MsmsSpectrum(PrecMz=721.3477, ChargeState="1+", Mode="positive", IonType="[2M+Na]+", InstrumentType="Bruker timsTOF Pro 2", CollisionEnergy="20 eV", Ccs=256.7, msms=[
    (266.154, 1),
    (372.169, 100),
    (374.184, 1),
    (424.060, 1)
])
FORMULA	C21H23N3O2
SMILES	Cc1ccc(OCCN2Cc3ccccc3CC2c2nnc(C)o2)cc1
